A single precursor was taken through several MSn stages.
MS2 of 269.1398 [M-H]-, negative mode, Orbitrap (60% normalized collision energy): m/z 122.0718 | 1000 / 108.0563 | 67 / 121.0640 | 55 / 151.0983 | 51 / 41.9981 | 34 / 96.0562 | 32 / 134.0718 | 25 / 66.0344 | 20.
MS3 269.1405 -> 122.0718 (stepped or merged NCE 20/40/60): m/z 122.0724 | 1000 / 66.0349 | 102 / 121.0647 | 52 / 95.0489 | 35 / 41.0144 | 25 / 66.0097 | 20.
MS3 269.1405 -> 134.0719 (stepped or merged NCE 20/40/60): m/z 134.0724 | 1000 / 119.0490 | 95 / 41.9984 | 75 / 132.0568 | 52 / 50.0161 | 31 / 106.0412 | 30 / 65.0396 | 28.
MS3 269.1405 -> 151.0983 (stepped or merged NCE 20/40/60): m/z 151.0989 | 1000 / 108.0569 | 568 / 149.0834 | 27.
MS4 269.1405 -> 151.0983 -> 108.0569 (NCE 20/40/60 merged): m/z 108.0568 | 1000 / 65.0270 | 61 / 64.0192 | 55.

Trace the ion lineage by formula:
C15H17N4O- -(C9H9NO)-> C6H8N3-
C15H17N4O- -(C8H9NO)-> C7H8N3-
C15H17N4O- -(C8H6O)-> C7H11N4- -(C2H5N)-> C5H6N3-
Formula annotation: C15H18N4O. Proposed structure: Cc1nc(C2CCN(C(=O)c3ccccc3C)C2)n[nH]1.
